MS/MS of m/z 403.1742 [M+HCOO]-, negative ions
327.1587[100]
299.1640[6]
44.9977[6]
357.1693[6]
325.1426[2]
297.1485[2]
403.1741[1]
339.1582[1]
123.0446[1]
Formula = C21H26O5
Neutral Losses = CH2O2 (formic acid from the adduct) to 357.1693
Class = Lipids and lipid-like molecules > Steroids and steroid derivatives > Hydroxysteroids
Smiles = CC12C=CC(=O)C=C1CCC1C2C(=O)CC2(C)C1CCC2(O)C(=O)CO
Name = prednisone
Instrument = Orbitrap ID-X
Collision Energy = 15% (normalized)
